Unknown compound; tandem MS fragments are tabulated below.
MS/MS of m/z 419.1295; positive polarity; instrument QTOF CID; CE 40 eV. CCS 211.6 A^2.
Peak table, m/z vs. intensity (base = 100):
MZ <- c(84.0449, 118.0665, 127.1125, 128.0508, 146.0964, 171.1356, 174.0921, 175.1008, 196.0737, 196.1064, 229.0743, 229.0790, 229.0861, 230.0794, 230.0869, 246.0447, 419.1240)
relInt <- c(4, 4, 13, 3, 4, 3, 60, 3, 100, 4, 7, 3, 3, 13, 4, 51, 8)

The [M+Na]+ assignment implies a neutral mass of 419.1295 - 22.9892 = 396.1403 Da.
formula_candidates=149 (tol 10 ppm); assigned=C21H18F2N4O2; error=+1.3 ppm; rdbe=14
Explained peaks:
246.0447 C10H7F2N3NaO+, loss of C11H11NO
196.0737 C11H11NNaO+, loss of C10H7F2N3O
146.0964 C10H12N+, loss of C11H6F2N3NaO2
Matched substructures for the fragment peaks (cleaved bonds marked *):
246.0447 *NC(=O)c1ccn(-c2c(F)cccc2F)n1
196.0737 *C(C)c1ccc2c(c1)CCC(=O)N2
The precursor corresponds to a C21H18F2N4O2 species with structure c1(F)cccc(F)c1-n1ccc(C(=O)NC(C)c2ccc3c(c2)CCC(=O)N3)n1.
